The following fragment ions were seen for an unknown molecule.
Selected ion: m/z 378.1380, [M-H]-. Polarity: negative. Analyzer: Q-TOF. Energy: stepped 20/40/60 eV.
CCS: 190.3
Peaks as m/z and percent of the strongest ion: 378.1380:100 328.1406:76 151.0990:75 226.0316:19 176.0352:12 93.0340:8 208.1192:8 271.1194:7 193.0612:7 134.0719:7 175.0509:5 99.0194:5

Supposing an [M-H]- ion, M works out to 378.1380 + 1.0073 = 379.1453 Da.
Elemental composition C17H19F2N5O3 (-0.8 ppm, RDBE 10), picked from 93 formulas within 10 ppm.
Breaking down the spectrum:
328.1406 C16H18N5O3-, loss of CF2
226.0316 C10H6F2NO3-, loss of C7H12N4
208.1192 C9H14N5O-, loss of C8H4F2O2
193.0612 C9H9N2O3-, loss of C8H9F2N3
176.0352 C9H6NO3-, loss of C8H12F2N4
151.0990 C7H11N4-, loss of C10H7F2NO3
93.0340 C6H5O-, loss of C11H13F2N5O2
Confirmed: O=C(NCC(=O)N1CCCCC1c1nc[nH]n1)c1ccccc1OC(F)F (C17H19F2N5O3).
